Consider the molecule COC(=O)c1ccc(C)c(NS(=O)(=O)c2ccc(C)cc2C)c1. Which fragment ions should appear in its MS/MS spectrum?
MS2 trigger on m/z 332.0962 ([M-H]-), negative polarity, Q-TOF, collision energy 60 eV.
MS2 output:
ProductMz	208.1137	169.0328	168.0255	164.0711	151.0222	149.0512	148.0412	123.0269	121.0657	105.0708	105.0575	104.0499	102.0336	89.0267	79.9810	63.9616
intensity	0.10	0.10	0.02	0.04	0.14	0.02	0.21	0.10	0.29	1.00	0.14	0.92	0.03	0.02	0.02	0.20
assignment	-	C8H9O2S-	C8H8O2S-	C9H10NO2-	C8H7OS-	-	C8H6NO2-	C7H7S-	C8H9O-	C8H9-	-	C7H6N-	C7H4N-	-	H2NO2S-	O2S-
